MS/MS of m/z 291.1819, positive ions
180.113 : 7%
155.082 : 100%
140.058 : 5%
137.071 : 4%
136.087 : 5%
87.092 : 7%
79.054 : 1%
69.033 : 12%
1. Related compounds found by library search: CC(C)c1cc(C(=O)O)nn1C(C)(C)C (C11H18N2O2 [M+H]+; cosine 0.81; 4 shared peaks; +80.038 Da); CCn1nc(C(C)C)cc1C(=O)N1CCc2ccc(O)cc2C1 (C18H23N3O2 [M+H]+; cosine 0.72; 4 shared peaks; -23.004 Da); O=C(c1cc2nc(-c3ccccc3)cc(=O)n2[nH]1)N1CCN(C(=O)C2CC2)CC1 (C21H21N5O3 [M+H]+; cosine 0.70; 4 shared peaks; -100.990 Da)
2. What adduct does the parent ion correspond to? [M+H]+
3. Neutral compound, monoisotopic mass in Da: 290.1743
4. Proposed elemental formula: C15H22N4O2
5. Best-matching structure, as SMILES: N1(C(=O)c2cc(C(C)C)[nH]n2)CCN(C(=O)C2CC2)CC1
6. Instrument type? Orbitrap ID-X
7. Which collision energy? NCE 60%
